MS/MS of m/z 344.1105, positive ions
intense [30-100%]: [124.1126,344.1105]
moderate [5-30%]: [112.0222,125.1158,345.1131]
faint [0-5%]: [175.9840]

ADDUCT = [M+H]+
FORMULA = C14H21N3O3S2
SMILES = NS(=O)(=O)c1ccc(CNC(=O)C(C2CC2)N2CCCC2)s1
INSTRUMENT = Bruker timsTOF Pro 2
COLLISION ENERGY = 20/40/60 eV combined
CCS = 182.5
